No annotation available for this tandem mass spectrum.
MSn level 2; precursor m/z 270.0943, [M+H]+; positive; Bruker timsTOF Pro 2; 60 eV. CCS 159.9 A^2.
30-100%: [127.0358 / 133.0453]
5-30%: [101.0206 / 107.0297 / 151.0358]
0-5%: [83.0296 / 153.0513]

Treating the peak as [M+H]+ leaves a neutral of 270.0943 - 1.0073 = 269.0870 Da.
Taking C13H13F2NO3 from the 22 candidates at 10 ppm (+2.5 ppm error, RDBE 7).
Assign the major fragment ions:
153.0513 C9H7F2+, loss of C4H7NO3
151.0358 C9H5F2+, loss of C4H9NO3
133.0453 C9H6F+, loss of C4H8FNO3
127.0358 C7H5F2+, loss of C6H9NO3
107.0297 C7H4F+, loss of C6H10FNO3
Here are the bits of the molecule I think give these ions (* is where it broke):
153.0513 *C1CC1c1cc(F)ccc1F
151.0358 *C1CC1c1cc(F)ccc1F
127.0358 *C(*)c1cc(F)ccc1F
What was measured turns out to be O=C(O)CCNC(=O)C1CC1c1cc(F)ccc1F, i.e. C13H13F2NO3.
Stereo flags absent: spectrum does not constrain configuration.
